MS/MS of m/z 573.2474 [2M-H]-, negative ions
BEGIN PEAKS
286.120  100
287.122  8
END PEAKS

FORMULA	C15H17N3O3
PRECURSOR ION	C30H33N6O6-
FRAGMENTS	286.120 C15H16N3O3-
INSTRUMENT	Bruker timsTOF Pro 2
COLLISION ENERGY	20 eV
CCS	236.9
